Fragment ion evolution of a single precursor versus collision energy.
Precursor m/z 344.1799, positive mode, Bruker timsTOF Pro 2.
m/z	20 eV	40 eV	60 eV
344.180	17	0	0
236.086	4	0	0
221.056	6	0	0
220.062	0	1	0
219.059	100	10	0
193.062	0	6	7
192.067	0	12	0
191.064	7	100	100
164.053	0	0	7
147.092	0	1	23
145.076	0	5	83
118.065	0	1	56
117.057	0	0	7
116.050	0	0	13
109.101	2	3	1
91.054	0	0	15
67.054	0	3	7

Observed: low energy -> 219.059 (C11H11N2OS+) base peak; high energy -> 191.064 (C10H11N2S+) base peak.
Adduct: [M+H]+
Fragments: 219.059 C11H11N2OS+; 191.064 C10H11N2S+; 147.092 C9H11N2+; 145.076 C9H9N2+; 118.065 C8H8N+; 116.050 C8H6N+; 91.054 C7H7+
Formula: C19H25N3OS
Smiles: Cc1nc(SCC(=O)NCCC2=CCCCC2)c(C#N)c(C)c1C
